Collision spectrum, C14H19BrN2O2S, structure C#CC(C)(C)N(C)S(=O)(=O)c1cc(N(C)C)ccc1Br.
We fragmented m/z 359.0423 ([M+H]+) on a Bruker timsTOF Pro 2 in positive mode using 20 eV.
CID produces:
- BIG PEAKS [>30%]: 359.0439
- MID-SIZE PEAKS [5-30%]: 185.1201, 186.1279, 197.9901, 221.9916, 237.9866, 264.0420, 265.1017, 290.9827, 292.9962
- SMALL PEAKS [<5%]: 170.0964, 201.1390
Ion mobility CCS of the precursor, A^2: 175.3
